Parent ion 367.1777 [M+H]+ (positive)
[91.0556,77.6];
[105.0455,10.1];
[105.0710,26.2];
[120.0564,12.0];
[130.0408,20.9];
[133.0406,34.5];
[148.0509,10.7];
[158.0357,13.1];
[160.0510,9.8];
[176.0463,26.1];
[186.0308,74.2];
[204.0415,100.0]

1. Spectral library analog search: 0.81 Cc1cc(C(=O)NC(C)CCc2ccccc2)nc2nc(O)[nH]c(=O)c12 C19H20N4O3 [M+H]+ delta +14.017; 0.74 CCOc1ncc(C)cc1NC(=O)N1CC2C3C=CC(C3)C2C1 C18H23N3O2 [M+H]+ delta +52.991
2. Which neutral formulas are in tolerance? C20H22N4O3 (+3.4 ppm), C10H20F2N10O3 (+4.5 ppm), C15H20F2N8O (-6.5 ppm), C10H26N10OS2 (-7.7 ppm), C14H27FN4O4S (-9.0 ppm); 61 CHNOPSFCl formulas within 10 ppm
3. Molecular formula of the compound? C20H22N4O3
4. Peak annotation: 204.0415 C9H6N3O3+, 186.0308 C9H4N3O2+, 91.0556 C7H7+
5. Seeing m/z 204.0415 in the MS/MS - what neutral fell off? C11H17N
6. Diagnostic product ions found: 91.0556 = benzyl/tropylium
7. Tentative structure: Cc1cc(C(=O)NCC(C)(C)Cc2ccccc2)nc2nc(O)[nH]c(=O)c12
8. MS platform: Bruker timsTOF Pro 2
9. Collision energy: 60 eV
10. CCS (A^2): 183.2
